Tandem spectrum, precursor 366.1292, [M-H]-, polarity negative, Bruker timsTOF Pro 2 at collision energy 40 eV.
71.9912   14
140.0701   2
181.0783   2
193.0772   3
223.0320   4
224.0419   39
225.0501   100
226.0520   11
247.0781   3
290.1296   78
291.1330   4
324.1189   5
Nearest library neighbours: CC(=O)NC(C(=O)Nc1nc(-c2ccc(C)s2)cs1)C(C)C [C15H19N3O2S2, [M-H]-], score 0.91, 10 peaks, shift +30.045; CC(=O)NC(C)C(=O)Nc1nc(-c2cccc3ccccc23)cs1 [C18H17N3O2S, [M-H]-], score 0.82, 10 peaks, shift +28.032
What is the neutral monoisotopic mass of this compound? 367.1354
Which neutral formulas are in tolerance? C12H25F3NO6P (-1.9 ppm), C20H21N3O2S (+2.8 ppm), C12H26ClN7S2 (-4.1 ppm), C12H17F4N7O2 (-4.1 ppm), C13H21F3N5O2P (-5.5 ppm); 85 CHNOPSFCl formulas within 10 ppm
Identify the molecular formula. C20H21N3O2S
What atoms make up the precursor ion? C20H20N3O2S-
What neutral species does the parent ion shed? C2H2O (ketene) to 324.1189
Identify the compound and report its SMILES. CC(=O)NC(C(=O)Nc1nc(-c2ccc3ccccc3c2)cs1)C(C)C
